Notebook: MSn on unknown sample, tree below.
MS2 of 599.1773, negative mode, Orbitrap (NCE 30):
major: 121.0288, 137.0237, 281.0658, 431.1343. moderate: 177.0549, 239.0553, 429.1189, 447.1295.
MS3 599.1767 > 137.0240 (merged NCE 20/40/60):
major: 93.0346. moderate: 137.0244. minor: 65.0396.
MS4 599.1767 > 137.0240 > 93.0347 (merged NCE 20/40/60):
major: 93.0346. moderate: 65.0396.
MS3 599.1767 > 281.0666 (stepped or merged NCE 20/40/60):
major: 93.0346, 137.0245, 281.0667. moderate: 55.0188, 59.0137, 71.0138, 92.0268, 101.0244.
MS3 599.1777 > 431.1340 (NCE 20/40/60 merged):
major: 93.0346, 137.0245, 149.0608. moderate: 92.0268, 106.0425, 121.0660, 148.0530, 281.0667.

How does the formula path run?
C30H31O13- -(C23H26O10)-> C7H5O3- -(CO2)-> C6H5O-
C30H31O13- -(C17H18O6)-> C13H13O7-
C30H31O13- -(C8H8O4)-> C22H23O9-
1. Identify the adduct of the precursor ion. [M-H]-
2. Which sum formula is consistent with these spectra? C30H32O13
3. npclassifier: Terpenoids; Monoterpenoids
4. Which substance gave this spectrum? mudanpioside C
5. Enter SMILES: C(OC(=O)c1ccc(O)cc1)C1OC(OC23CC4C5(O)CC2(C)OC(O5)C43COC(=O)c2ccccc2)C(O)C(O)C1O
